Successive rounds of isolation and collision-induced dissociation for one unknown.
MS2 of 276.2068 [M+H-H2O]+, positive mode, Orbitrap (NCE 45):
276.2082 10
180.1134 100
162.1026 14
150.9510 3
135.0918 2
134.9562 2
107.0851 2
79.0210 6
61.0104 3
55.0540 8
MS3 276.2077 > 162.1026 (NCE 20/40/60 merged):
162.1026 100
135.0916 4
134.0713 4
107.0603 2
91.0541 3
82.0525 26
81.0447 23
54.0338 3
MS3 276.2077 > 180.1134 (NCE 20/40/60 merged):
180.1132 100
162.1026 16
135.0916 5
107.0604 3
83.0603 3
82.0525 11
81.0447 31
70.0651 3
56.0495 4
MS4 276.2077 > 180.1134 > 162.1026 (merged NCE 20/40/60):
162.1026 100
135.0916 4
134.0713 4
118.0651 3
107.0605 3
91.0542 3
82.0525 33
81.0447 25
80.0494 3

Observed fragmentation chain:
C16H26N3O+ -(C7H14O)-> C9H12N3+
C16H26N3O+ -(C7H12)-> C9H14N3O+ -(H2O)-> C9H12N3+
{"formula": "C16H27N3O2", "class": "Organic acids and derivatives > Carboxylic acids and derivatives > Amino acids, peptides, and analogues", "smiles": "OC(=O)C(CCCN)Cc1cn(C2CCC(C)CC2)cn1"}
